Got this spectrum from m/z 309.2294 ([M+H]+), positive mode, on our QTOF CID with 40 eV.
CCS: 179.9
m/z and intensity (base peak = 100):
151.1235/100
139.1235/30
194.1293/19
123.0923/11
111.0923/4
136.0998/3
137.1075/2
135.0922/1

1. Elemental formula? C16H28N4O2
2. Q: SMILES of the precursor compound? CCc1nn(C)c(CC)c1CNC(=O)NCC1(C)CCCO1
